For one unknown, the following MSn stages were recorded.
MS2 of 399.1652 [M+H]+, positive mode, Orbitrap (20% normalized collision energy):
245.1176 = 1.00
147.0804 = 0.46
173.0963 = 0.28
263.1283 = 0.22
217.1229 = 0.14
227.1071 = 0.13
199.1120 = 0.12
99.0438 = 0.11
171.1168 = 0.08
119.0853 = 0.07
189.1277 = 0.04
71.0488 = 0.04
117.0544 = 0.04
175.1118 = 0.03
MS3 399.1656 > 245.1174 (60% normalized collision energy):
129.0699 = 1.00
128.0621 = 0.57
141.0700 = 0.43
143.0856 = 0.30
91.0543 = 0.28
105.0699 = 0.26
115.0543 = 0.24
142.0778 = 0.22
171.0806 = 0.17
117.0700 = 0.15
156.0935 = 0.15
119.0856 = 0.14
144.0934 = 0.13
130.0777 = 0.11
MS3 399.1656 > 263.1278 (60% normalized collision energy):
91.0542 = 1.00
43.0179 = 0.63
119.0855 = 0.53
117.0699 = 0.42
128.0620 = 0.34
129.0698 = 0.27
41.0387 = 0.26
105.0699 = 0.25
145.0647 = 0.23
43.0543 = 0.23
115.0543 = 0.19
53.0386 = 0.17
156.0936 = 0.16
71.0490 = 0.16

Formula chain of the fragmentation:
C19H27O9+ -(C4H10O6)-> C15H17O3+
C19H27O9+ -(C4H8O5)-> C15H19O4+
Formula: C19H26O9
Inferred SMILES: C=C(COC(=O)C(O)C(O)CO)C12OC1C1(C)C(=CC2=O)C(O)C(O)CC1C
